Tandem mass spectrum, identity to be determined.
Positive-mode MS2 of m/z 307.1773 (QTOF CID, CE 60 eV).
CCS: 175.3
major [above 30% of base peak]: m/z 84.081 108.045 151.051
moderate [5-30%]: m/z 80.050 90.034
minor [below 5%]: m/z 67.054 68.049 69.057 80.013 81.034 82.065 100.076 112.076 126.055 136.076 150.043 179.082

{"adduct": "[M+H]+", "formula": "C15H22N4O3", "name": "N1-(5-ethoxy-6-methylpyridin-2-yl)-3-methylpyrrolidine-1,3-dicarboxamide", "smiles": "CCOc1ccc(NC(=O)N2CCC(C)(C(N)=O)C2)nc1C"}
